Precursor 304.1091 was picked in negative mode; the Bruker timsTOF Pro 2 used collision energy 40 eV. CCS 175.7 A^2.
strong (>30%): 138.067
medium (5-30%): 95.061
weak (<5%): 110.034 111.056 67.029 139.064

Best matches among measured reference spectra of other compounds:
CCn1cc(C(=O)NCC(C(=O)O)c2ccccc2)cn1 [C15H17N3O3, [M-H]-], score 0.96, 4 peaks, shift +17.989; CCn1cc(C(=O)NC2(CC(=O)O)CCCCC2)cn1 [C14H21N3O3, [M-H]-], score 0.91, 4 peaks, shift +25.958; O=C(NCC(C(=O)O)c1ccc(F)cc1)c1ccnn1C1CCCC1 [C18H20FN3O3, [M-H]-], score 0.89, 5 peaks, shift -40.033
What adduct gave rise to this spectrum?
[M-H]-
Proposed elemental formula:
C15H16FN3O3
Give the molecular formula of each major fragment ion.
138.067 C6H8N3O-, 110.034 C4H4N3O-, 95.061 C5H7N2-
Which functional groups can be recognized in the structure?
carboxylic acid; amide; benzene ring; pyrazole; aryl fluoride
Molecule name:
3-[(1-ethyl-1H-pyrazol-4-yl)formamido]-2-(4-fluorophenyl)propanoic acid
Assigned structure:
CCn1cc(C(=O)NCC(C(=O)O)c2ccc(F)cc2)cn1
